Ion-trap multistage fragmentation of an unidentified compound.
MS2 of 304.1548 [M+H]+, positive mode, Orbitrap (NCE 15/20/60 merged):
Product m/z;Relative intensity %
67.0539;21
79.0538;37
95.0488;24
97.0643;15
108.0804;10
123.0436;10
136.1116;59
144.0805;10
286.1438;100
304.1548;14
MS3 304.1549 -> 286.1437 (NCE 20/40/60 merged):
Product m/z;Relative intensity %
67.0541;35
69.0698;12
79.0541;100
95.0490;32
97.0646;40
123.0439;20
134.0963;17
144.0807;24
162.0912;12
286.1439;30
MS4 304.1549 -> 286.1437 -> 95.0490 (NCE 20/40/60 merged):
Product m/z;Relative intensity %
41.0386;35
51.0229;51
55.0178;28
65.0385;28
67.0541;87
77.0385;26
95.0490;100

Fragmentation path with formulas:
C17H22NO4+ -(H2O)-> C17H20NO3+ -(C11H13NO2)-> C6H7O+
- So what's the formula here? C17H21NO4
- Please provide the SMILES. c1(C)cccc(CC)c1NC(=O)C1C2CCC(O2)C1C(=O)O
